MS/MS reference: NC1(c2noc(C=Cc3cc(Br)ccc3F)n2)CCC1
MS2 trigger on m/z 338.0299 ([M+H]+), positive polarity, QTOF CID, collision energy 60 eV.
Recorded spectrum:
Big peaks, 30-100%: 120.037 [C8H5F+]; 178.950. Mid-size peaks, 5-30%: 198.955 [C8H5BrF+]; 100.031; 99.024; 206.956; 70.066 [C4H8N+]. Small peaks, 0-5%: 74.016; 226.950; 148.032.
Ion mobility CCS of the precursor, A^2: 182.8
